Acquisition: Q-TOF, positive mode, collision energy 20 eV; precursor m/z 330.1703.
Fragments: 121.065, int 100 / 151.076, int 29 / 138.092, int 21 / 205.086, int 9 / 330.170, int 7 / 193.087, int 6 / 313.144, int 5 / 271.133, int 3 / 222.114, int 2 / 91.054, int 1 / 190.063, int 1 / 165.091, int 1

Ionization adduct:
[M+H]+
State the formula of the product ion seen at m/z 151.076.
C9H11O2+
Which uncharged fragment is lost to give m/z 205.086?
C7H11NO
Deduce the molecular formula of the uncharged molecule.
C19H23NO4
RDBE:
9
Predicted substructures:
amide, methoxy, benzene ring
Connectivity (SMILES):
COc1cccc(CNC(=O)CCc2ccc(OC)c(OC)c2)c1
